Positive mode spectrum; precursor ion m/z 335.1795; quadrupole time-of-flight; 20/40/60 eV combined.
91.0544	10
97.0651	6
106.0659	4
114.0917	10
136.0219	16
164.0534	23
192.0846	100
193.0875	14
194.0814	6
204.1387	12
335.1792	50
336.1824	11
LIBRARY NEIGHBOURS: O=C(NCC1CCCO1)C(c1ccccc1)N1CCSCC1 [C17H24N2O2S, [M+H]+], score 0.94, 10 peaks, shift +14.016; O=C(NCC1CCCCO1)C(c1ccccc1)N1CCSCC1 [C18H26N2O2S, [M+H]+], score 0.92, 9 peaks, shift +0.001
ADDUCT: [M+H]+
FORMULA: C18H26N2O2S
SMILES: c1cccc(C(C(=O)NC(C)C2CCCO2)N2CCSCC2)c1
NAME: N-[1-(oxolan-2-yl)ethyl]-2-phenyl-2-(thiomorpholin-4-yl)acetamide
